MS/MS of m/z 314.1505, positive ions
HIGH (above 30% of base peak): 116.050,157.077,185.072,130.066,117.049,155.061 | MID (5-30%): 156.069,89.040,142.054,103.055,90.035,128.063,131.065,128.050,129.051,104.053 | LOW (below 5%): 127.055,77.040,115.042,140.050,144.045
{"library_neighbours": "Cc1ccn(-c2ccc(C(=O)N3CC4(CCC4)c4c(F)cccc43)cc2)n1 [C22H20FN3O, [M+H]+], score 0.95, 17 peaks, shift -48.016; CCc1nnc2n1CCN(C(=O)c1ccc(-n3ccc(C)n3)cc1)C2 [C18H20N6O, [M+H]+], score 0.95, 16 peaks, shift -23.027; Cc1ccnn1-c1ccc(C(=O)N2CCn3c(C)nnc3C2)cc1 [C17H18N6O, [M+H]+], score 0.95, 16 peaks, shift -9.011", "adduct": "[M+H]+", "neutral_mass": "313.1426", "candidate_formulas": "C17H19N3O3 (+1.9 ppm), C16H24ClNO3 (-4.0 ppm), C12H25F2N3S2 (-8.2 ppm); 35 CHNOPSFCl formulas within 10 ppm", "formula": "C17H19N3O3", "fragments": "185.072 C11H9N2O+; 157.077 C10H9N2+; 116.050 C8H6N+", "smiles": "Cc1ccn(-c2ccc(C(=O)N3CCCC3CC(=O)O)cc2)n1", "instrument": "Bruker timsTOF Pro 2", "collision_energy": "60 eV", "ccs": "178.6"}
